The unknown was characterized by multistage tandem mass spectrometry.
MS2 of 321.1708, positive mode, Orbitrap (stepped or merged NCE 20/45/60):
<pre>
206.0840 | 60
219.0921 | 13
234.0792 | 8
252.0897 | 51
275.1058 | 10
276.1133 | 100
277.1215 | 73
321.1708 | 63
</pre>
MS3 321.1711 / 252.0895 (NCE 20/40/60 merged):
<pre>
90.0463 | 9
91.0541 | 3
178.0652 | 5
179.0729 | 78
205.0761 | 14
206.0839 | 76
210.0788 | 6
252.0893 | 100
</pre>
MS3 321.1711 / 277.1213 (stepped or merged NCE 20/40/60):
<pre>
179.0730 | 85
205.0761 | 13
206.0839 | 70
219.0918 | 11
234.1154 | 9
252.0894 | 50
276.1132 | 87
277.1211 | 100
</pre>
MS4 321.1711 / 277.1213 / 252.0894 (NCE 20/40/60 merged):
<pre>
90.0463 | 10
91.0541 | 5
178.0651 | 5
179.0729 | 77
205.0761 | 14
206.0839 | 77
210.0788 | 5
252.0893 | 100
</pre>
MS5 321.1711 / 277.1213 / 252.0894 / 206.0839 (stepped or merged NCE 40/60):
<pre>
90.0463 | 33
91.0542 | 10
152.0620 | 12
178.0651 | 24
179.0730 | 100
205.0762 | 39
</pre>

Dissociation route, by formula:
C19H21N4O+, minus C2H6N gives C17H15N3O+
1. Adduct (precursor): [M+H]+
2. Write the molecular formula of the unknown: C19H20N4O
3. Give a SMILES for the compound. CN(C)Cc1ccc(-c2nc3cccc4c3n2CCNC4=O)cc1
